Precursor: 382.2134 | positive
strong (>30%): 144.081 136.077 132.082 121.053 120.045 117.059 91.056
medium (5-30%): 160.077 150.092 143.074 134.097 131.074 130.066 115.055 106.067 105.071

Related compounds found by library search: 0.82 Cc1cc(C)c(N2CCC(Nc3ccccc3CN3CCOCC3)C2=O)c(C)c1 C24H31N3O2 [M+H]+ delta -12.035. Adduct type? [M+H]+. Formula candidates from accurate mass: C19H34ClF2NS (-1.9 ppm), C22H27N3O3 (+2.3 ppm), C10H27F4N9S (+3.9 ppm), C19H31N3O3S (-6.5 ppm); 51 CHNOPSFCl formulas within 10 ppm. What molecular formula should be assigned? C22H27N3O3. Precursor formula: C22H28N3O3+. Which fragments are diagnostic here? 91.056 = benzyl/tropylium. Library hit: 1-(2-methoxyphenyl)-3-({2-[(morpholin-4-yl)methyl]phenyl}amino)pyrrolidin-2-one. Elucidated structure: C1COCCN1Cc1ccccc1NC1CCN(c2ccccc2OC)C1=O. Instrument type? Bruker timsTOF Pro 2. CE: 60 eV. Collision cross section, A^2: 188.6.
